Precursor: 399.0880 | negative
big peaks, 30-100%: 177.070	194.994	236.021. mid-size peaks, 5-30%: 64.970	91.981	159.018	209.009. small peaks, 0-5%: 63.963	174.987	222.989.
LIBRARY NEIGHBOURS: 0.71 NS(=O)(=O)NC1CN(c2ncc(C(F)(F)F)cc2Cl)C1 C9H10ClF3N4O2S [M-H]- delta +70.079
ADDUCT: [M-H]-
NEUTRAL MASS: 400.0948
FORMULA: C14H20ClF3N4O2S
FRAGMENTS: 236.021 C8H6ClF3N3-, 194.994 C6H3ClF3N2-, 177.070 C6H13N2O2S-, 91.981 CH2NO2S-, 64.970 HO2S-
SMILES: O=S(=O)(NCCNc1ncc(C(F)(F)F)cc1Cl)N1CCCCCC1
NAME: N-(2-{[3-chloro-5-(trifluoromethyl)pyridin-2-yl]amino}ethyl)azepane-1-sulfonamide
INSTRUMENT: Bruker timsTOF Pro 2
COLLISION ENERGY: 40 eV
CCS: 183.1
